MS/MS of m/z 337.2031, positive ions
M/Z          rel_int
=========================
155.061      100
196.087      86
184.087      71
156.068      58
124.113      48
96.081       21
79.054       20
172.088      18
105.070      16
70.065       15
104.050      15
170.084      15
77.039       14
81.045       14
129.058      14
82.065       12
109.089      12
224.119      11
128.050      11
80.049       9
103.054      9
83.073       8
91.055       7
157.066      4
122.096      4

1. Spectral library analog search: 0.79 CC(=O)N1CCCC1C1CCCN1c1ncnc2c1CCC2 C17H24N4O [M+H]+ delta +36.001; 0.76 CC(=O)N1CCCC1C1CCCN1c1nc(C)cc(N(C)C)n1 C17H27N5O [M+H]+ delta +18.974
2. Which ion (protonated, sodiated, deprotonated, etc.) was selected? [M+H]+
3. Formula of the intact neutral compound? C20H24N4O
4. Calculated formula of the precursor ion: C20H25N4O+
5. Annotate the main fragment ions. 196.087 C12H10N3+; 184.087 C11H10N3+; 155.061 C10H7N2+
6. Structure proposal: CC(=O)N1CCCC1C1CCCN1c1ccnc(-c2ccccc2)n1
7. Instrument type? Bruker timsTOF Pro 2
8. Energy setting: 60 eV
9. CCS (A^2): 180.5
